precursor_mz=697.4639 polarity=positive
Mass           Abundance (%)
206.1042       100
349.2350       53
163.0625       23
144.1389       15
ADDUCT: [2M+H]+
FORMULA: C17H28N6O2
FRAGMENTS: 349.2350 C17H29N6O2+; 206.1042 C9H12N5O+; 163.0625 C7H7N4O+
SMILES: O=C(Nc1cnc(N2CCNCC2)nc1)N1CCCC(CCO)CC1
INSTRUMENT: Bruker timsTOF Pro 2
COLLISION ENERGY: 60 eV
CCS: 257.6
